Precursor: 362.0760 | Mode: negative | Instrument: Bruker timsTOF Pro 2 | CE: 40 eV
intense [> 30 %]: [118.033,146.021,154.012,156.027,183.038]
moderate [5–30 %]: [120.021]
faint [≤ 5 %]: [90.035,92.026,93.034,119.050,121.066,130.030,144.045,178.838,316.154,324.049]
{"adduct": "[M-H]-", "neutral_mass": "363.0831", "precursor_ion": "C17H11F3N3O3-", "fragments": "183.038 C8H5F2N2O-; 156.027 C7H4F2NO-; 154.012 C7H2F2NO-", "formula": "C17H12F3N3O3", "rdbe": "12", "groups": "amide, benzene ring, aryl fluoride", "smiles": "O=C(Cc1noc2ccccc12)NCC(=O)Nc1ccc(F)c(F)c1F", "name": "2-(1,2-benzoxazol-3-yl)-N-{[(2,3,4-trifluorophenyl)carbamoyl]methyl}acetamide"}
